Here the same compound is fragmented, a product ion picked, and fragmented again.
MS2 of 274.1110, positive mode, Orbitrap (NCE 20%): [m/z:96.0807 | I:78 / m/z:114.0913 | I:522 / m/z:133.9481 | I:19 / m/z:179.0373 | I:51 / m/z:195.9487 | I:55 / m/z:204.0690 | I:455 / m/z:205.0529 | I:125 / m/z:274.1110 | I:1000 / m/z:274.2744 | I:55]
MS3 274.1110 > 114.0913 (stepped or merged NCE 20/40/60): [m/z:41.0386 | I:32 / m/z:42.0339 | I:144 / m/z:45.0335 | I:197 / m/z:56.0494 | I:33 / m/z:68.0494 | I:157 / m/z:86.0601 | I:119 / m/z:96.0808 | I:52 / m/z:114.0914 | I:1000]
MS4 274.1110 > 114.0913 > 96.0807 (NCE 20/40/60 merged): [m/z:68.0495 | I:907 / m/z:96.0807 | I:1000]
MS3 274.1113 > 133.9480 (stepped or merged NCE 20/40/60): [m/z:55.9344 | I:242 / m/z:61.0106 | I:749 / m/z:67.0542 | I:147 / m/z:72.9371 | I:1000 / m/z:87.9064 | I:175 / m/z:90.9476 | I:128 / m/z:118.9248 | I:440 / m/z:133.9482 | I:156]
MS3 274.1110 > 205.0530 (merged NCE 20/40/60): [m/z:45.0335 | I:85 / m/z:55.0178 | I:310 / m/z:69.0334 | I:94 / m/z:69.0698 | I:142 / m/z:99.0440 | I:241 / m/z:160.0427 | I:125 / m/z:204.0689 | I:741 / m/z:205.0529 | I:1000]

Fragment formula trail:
C12H20NO4S+ -(C6H8O3S)-> C6H12NO+ -(H2O)-> C6H10N+
C12H20NO4S+ -(C4H7N)-> C8H13O4S+
What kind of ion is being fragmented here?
[M+H]+
Proposed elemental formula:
C12H19NO4S
Deduced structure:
O=C(C1CCCCS1(=O)=O)N1CCOCC12CC2
